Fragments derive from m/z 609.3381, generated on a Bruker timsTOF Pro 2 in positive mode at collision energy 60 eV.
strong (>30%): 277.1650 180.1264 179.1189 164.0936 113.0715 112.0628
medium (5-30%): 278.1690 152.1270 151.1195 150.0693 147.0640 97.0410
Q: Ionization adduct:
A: [2M+H]+
Q: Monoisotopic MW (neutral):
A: 304.1648
Q: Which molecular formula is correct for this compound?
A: C14H20N6O2
Q: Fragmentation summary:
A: 113.0715 C5H9N2O+; 97.0410 C4H5N2O+
Q: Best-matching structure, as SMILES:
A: Cn1cc(OC2CCCC2NC(=O)Cc2cnnn2C)cn1
